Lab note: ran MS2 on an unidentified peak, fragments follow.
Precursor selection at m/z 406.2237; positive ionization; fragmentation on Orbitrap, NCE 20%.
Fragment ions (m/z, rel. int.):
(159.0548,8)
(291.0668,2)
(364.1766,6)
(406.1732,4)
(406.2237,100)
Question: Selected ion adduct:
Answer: [M+H]+
Question: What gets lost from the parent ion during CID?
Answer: C3H6 (propene) to 364.1766
Question: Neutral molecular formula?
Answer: C23H27N5O2
Question: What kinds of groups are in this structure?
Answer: amide; ketone; benzene ring; piperidine; imidazole; pyrazole
Question: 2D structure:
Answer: Cc1nc2ccc(C(=O)N3CCC4(CC3)CC(=O)c3c(cnn3C(C)C)C4)cc2[nH]1
